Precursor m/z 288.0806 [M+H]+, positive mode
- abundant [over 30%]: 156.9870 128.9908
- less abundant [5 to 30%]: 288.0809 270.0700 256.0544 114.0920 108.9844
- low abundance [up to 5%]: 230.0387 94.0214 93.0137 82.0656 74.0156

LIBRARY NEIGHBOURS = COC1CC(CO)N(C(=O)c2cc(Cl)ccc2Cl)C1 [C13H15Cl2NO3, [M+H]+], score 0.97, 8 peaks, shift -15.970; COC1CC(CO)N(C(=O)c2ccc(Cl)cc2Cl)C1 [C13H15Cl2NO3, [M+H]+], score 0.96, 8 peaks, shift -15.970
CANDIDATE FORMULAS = C22H9N (-0.6 ppm), C14H13N3O2S (+1.7 ppm), C13H15ClFNO3 (+3.0 ppm), C19H10FNO (-4.6 ppm), C9H14ClN7S (+4.6 ppm); 40 CHNOPSFCl formulas within 10 ppm
FORMULA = C13H15ClFNO3
FRAGMENTS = 156.9870 C7H3ClFO+; 128.9908 C6H3ClF+; 108.9844 C6H2Cl+
SMILES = COC1CC(CO)N(C(=O)c2cccc(F)c2Cl)C1
INSTRUMENT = Bruker timsTOF Pro 2
COLLISION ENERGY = 20/40/60 eV combined
CCS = 157.1
